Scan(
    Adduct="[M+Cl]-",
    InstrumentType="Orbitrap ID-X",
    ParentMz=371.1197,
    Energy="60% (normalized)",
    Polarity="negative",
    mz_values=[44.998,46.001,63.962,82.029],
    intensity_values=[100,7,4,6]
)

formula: C17H24N2O3S
groups: sulfone; urea; benzene ring
smiles: O=C(NC(c1ccccc1)C1CCCC1)N1CCS(=O)(=O)CC1
